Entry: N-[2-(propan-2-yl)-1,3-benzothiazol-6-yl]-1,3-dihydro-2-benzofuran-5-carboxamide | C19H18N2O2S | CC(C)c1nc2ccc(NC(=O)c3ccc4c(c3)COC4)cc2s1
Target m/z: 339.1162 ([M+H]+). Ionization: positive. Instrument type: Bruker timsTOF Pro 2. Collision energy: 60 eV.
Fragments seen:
323.086 (20)
178.033 (26)
177.049 (72)
150.038 (12)
147.045 (54)
145.029 (13)
119.050 (97)
91.055 (100)
CCS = 191.0
